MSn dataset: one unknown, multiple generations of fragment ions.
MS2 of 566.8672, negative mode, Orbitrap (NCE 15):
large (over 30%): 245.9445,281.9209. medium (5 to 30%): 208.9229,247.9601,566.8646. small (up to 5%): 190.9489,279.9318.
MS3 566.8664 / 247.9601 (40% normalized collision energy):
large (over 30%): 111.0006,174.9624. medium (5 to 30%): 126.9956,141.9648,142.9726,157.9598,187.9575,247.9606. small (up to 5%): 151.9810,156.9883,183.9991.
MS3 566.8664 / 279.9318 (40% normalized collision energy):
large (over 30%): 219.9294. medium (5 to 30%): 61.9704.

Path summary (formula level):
C16H15Cl4N2O4S4-, minus C8H8Cl3NO2S2 gives C8H7ClNO2S2-
C16H15Cl4N2O4S4-, minus C8H8Cl3NO2S gives C8H7ClNO2S3-
- What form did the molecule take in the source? [M-H]-
- Proposed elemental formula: C16H16Cl4N2O4S4
- What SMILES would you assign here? S(=O)(=O)(NCCSSCCNS(=O)(=O)c1cc(Cl)ccc1Cl)c1cc(Cl)ccc1Cl
- Can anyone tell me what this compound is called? KC7f2
